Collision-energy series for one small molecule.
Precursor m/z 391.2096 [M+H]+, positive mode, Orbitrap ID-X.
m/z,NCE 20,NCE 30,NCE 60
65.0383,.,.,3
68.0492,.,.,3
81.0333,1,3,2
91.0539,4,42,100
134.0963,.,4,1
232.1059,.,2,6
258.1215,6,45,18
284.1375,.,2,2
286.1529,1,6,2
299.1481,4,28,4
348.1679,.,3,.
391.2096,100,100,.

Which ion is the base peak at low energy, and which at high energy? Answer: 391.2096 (C21H26F3N4+) and 91.0539 (C7H7+), respectively.
{"formula": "C21H25F3N4", "smiles": "FC(F)(F)c1nc(N2CCN(Cc3ccccc3)CC2)nc2c1CCCCC2"}
